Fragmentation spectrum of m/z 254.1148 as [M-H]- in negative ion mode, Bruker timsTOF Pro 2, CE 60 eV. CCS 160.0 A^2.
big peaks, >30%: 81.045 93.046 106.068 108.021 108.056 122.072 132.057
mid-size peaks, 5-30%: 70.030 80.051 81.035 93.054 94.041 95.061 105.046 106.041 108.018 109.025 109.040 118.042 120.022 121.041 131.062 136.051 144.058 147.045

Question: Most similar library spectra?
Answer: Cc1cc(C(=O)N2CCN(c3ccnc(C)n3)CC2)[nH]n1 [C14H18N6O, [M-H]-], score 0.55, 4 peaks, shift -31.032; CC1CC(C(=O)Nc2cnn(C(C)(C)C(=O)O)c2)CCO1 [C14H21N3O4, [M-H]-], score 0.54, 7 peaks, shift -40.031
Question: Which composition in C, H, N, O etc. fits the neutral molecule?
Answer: C11H17N3O4
Question: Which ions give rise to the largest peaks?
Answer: 132.057 C7H6N3-; 122.072 C6H8N3-; 108.056 C5H6N3-; 108.021 C4H2N3O-; 93.046 C5H5N2-
Question: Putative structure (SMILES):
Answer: COCCC(=O)Nc1cnn(C(C)(C)C(=O)O)c1
